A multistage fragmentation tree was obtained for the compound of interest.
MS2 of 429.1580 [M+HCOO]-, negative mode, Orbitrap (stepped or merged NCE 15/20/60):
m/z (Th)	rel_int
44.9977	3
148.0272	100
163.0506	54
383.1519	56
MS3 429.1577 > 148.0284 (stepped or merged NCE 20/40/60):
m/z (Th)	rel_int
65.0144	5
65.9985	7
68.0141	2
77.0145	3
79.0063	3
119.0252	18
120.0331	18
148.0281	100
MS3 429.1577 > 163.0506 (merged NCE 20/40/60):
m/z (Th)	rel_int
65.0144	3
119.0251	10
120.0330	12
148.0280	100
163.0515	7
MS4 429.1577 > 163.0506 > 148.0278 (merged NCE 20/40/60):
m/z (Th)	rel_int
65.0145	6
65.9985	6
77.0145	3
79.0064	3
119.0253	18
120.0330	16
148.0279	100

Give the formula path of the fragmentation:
C21H22FN4O5- -(C13H15FN2O3)-> C8H7N2O2- -(CH3)-> C7H4N2O2-
Q: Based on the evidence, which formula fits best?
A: C20H21FN4O3
Q: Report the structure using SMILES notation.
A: Cn1c(=O)oc2cc(NC(=O)NCC3CCN(c4ccc(F)cc4)C3)ccc21
Q: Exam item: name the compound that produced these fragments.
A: 1-{[1-(4-fluorophenyl)pyrrolidin-3-yl]methyl}-3-(3-methyl-2-oxo-2,3-dihydro-1,3-benzoxazol-6-yl)urea
